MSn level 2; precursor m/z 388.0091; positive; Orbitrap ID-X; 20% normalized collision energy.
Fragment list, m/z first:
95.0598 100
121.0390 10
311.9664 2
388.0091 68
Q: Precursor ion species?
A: [M+H]+
Q: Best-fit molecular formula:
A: C17H11BrFN3O2
Q: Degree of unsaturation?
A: 13
Q: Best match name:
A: ERK5-IN-2
Q: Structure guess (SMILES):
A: O=C(Nc1cccnc1)c1cc(C(=O)c2c(F)cccc2Br)c[nH]1
